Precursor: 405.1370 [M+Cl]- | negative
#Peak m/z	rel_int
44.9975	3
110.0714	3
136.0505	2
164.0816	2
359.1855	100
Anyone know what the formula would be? C24H22N2O2. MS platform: Orbitrap ID-X. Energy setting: NCE 20.
